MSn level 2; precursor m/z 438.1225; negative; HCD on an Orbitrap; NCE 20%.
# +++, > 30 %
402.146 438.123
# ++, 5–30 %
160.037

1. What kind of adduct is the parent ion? [M+Cl]-
2. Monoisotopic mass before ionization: 403.1541
3. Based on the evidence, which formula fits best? C18H24F3N3O2S
4. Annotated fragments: 402.146 C18H23F3N3O2S-
5. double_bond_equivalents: 7
6. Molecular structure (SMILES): O=C(NCC1(N2CCSCC2)CCOCC1)Nc1cccc(C(F)(F)F)c1
